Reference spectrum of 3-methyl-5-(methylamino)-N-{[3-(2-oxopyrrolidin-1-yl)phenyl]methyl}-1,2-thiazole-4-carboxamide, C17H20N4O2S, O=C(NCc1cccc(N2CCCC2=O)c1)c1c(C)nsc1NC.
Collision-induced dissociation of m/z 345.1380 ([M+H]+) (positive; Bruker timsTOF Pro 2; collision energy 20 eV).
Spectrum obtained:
small peaks (<5%) | 174.092 [C11H12NO+] 191.118 [C11H15N2O+] 328.111 [C17H18N3O2S+]
mid-size peaks (5-30%) | 129.048 [C5H9N2S+] 157.024 345.139 [C17H21N4O2S+]
big peaks (>30%) | 155.028 [C6H7N2OS+]
